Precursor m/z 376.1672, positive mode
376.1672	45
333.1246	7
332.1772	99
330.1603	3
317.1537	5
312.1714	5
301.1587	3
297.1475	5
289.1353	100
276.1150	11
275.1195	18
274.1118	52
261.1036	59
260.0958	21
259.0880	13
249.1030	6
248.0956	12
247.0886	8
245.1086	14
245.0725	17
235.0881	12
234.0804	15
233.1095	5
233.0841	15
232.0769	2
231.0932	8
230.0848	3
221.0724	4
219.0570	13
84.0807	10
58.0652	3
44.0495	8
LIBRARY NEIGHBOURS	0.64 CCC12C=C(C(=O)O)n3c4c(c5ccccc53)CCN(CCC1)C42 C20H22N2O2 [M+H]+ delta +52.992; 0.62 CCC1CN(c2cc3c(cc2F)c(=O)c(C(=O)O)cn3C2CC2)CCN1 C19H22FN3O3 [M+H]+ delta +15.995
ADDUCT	[M+H]+
CANDIDATE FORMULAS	C19H22FN3O4 (+1.3 ppm), C20H18FN7 (-2.3 ppm), C15H29F3NO2PS (-2.5 ppm); 42 CHNOPSFCl formulas within 5 ppm
FORMULA	C19H22FN3O4
PRECURSOR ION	C19H23FN3O4+
FRAGMENTS	332.1772 C18H23FN3O2+; 289.1353 C16H18FN2O2+; 261.1036 C14H14FN2O2+
CLASS	Quinoline carboxylic acids
SMILES	COc1c(N2CCNC(C)C2)c(F)cc2c(=O)c(C(=O)O)cn(C3CC3)c12
NAME	Gatifloxacin
INSTRUMENT	Orbitrap ID-X
COLLISION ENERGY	30% (normalized)
